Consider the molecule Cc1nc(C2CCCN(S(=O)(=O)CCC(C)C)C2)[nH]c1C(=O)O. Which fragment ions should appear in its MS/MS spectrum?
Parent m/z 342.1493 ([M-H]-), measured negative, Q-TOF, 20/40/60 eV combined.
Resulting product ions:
strong (>30%): 164.1198 [C9H14N3-] 208.1096 [C10H14N3O2-] 342.1492 [C15H24N3O4S-]
medium (5-30%): 162.1037 [C9H12N3-]
weak (<5%): 107.0615 [C6H7N2-]
Ion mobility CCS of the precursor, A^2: 174.8
